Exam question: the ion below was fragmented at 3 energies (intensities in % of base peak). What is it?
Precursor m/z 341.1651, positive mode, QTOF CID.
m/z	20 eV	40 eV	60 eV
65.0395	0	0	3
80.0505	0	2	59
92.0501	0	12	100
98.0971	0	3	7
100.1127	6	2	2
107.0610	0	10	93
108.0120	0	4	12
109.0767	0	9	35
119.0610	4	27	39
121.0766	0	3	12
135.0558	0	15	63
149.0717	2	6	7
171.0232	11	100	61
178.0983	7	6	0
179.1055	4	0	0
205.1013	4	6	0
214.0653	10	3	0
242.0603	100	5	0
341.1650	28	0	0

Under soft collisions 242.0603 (C9H12N3O3S+) leads; under hard collisions 92.0501 (C6H6N+) leads.
- Which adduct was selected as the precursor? [M+H]+
- Key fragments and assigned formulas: 242.0603 C9H12N3O3S+, 135.0558 C7H7N2O+, 121.0766 C7H9N2+, 119.0610 C7H7N2+, 109.0767 C6H9N2+, 108.0120 C2H6NO2S+, 107.0610 C6H7N2+, 92.0501 C6H6N+
- Formula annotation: C15H24N4O3S
- Compound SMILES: Cc1cccc(NC(=O)CN(C)S(=O)(=O)N2CCCC(C)C2)n1
- Name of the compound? 2-{methyl[(3-methylpiperidin-1-yl)sulfonyl]amino}-N-(6-methylpyridin-2-yl)acetamide
